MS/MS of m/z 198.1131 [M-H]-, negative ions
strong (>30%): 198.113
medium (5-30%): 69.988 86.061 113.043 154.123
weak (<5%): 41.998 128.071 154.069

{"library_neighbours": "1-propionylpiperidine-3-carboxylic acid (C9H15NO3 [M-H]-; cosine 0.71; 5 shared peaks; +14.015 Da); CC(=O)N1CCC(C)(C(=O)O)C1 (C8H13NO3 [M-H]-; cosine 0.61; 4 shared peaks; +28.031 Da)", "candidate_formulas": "C10H17NO3 (-2.3 ppm)", "formula": "C10H17NO3", "precursor_ion": "C10H16NO3-", "fragments": "154.123 C9H16NO-; 86.061 C4H8NO-", "diagnostic_ions": "41.998 = cyanate", "smiles": "CC(C)C(=O)N1CCC(C(=O)O)CC1", "instrument": "Orbitrap ID-X, MSn scans merged into one pseudo-MS2", "collision_energy": "merged NCE 20/30/40/60"}
